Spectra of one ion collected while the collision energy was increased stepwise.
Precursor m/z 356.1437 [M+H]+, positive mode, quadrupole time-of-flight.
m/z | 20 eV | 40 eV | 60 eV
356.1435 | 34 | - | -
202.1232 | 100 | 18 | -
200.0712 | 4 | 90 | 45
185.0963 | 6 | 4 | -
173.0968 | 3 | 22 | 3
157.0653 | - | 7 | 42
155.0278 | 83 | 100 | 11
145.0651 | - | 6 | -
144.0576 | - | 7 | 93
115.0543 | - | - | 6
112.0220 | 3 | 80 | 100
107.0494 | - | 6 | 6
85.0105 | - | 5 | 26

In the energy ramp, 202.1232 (C13H16NO+) starts as the base peak and 112.0220 (C5H6NS+) ends as it.
{"fragments": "202.1232 C13H16NO+; 200.0712 C12H10NO2+; 173.0968 C12H13O+; 157.0653 C11H9O+; 155.0278 C6H7N2OS+; 144.0576 C5H10N3S+; 112.0220 C5H6NS+", "formula": "C19H21N3O2S", "smiles": "O=C(NCCc1cscn1)N1CCC2(C=Cc3ccccc3O2)CC1"}
